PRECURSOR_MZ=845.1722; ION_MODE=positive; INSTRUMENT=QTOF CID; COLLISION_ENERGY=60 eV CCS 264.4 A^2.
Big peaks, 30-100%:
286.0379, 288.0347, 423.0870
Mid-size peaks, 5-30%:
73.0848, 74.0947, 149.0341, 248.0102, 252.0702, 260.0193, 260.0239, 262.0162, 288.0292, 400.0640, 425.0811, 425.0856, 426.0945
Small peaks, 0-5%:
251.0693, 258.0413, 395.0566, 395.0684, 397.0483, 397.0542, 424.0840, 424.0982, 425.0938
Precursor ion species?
[2M+H]+
So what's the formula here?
C18H19ClN4O4S
Give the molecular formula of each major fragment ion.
286.0379 C14H9ClN3O2+; 74.0947 C4H12N+
2D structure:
CCN(CC)S(=O)(=O)c1cc(C(=O)Nc2ccc3[nH]c(=O)[nH]c3c2)ccc1Cl
Identify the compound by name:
4-chloro-3-(diethylsulfamoyl)-N-(2-oxo-2,3-dihydro-1H-1,3-benzodiazol-5-yl)benzamide
